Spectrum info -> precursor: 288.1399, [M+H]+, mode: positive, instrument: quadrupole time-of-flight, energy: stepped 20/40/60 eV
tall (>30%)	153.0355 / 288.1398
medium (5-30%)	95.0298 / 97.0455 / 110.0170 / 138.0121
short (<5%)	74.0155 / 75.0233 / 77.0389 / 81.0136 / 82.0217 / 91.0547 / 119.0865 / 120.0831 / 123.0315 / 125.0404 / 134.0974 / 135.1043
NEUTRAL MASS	287.1322
PRECURSOR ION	C17H19FNO2+
FRAGMENTS	153.0355 C8H6FO2+; 138.0121 C7H3FO2+; 110.0170 C6H3FO+; 97.0455 C6H6F+; 95.0298 C6H4F+; 82.0217 C5H3F+; 77.0389 C6H5+; 75.0233 C6H3+
DIAGNOSTIC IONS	77.0389 = phenyl
FORMULA	C17H18FNO2
RDBE	9
GROUPS	amide, methoxy, benzene ring, aryl fluoride
SMILES	COc1ccc(F)cc1C(=O)Nc1c(C)cc(C)cc1C
